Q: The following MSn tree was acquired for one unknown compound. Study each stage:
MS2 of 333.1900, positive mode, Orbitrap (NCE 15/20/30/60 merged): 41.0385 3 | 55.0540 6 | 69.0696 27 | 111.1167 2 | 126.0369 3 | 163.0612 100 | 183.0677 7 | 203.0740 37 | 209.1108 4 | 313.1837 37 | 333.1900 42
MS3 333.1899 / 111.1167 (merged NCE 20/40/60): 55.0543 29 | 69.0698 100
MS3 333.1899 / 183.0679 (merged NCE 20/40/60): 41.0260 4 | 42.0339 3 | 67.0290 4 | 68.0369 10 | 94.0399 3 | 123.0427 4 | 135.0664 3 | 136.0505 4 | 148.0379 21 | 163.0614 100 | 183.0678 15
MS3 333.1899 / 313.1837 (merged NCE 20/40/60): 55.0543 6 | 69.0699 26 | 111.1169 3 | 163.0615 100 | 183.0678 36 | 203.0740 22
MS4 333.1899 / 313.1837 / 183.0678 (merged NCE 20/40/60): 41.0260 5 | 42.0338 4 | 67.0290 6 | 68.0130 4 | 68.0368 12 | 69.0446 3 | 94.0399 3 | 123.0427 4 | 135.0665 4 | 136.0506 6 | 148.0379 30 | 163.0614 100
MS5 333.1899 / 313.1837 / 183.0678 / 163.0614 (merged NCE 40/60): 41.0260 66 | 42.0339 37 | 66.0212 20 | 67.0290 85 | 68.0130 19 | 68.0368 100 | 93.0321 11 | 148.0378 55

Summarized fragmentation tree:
C15H24F3N4O+, minus C7H9F3N4O gives C8H15+
C15H24F3N4O+, minus C8H16F2 gives C7H8FN4O+
C15H24F3N4O+, minus FH gives C15H23F2N4O+, minus C8H15F gives C7H8FN4O+, minus FH gives C7H7N4O+
ADDUCT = [M+H]+
FORMULA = C15H23F3N4O
SMILES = CC(C1CCCCC1)N(C)C(=O)Nc1cn(C)nc1C(F)(F)F
